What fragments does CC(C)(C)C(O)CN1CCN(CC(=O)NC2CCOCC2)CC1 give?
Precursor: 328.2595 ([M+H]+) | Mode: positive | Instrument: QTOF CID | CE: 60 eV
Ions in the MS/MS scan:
199.181 / 130
156.139 / 27
143.119 / 189
142.123 / 26
125.108 / 105
124.100 / 153
113.108 / 98
112.100 / 80
111.093 / 230
110.084 / 26
109.077 / 32
100.077 / 149
98.085 / 1000
97.077 / 429
96.069 / 32
86.061 / 117
84.082 / 23
83.061 / 164
82.067 / 112
70.066 / 68
